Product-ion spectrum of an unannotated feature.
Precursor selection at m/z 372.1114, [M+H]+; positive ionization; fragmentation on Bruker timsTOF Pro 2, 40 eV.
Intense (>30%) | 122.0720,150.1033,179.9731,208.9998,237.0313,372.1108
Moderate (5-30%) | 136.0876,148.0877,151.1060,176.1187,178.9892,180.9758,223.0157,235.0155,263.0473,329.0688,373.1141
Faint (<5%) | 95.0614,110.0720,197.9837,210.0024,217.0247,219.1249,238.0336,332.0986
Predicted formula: C15H16F3N5OS
Enter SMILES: Cc1ccc(N2CCCN(C(=O)c3ncsc3C(F)(F)F)CC2)nn1
